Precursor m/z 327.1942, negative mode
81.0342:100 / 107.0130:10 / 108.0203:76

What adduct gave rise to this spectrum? [M-H]-
Q: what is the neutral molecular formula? C17H24N6O
Which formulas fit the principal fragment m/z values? 108.0203 C4H2N3O-; 107.0130 C4HN3O-
Q: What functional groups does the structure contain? urea; pyrazole
In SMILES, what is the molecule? CC(C1CC1)n1cc(NC(=O)Nc2cnn(C3CCCC3)c2)cn1
Instrument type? Bruker timsTOF Pro 2
Energy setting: 60 eV
Collision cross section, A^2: 195.8
